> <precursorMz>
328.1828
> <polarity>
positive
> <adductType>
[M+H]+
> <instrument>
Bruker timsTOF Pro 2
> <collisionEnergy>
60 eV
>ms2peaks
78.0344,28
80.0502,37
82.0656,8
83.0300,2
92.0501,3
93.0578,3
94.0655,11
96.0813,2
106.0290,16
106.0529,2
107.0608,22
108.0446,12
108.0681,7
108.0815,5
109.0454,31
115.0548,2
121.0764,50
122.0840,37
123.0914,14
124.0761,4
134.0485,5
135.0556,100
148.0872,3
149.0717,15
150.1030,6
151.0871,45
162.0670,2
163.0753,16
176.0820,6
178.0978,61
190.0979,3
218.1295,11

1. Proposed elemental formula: C19H22FN3O
2. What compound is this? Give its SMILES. CN(C)c1ccc(C(=O)N2CCC(Cc3ccc(F)cc3)C2)cn1
